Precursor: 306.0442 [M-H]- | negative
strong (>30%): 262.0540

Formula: C14H13NO5S
Smiles: O=C(O)c1cc2cc(NC(=O)C3COCCO3)ccc2s1
Instrument: Bruker timsTOF Pro 2
Collision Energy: 20 eV
Ccs: 193.0
